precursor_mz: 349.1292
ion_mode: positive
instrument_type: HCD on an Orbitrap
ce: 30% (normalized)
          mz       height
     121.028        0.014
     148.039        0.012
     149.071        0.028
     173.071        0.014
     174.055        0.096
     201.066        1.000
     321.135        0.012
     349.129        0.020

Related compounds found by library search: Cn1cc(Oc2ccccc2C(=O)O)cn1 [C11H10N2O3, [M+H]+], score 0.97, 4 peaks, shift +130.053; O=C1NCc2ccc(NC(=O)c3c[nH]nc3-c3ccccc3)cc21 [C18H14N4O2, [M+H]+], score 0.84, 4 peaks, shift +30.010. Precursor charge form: [M+H]+. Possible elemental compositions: C17H18F2N4S (-0.3 ppm), C11H26ClFN4OS2 (-0.4 ppm), C11H17F5N4O3 (-0.5 ppm), C19H16N4O3 (-0.9 ppm), C14H16F4N4O2 (+2.8 ppm); 45 CHNOPSFCl formulas within 5 ppm. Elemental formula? C19H16N4O3. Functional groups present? amide; lactam; benzene ring; pyrazole. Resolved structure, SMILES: Cn1cc(Oc2ccccc2C(=O)Nc2ccc3c(c2)CC(=O)N3)cn1.
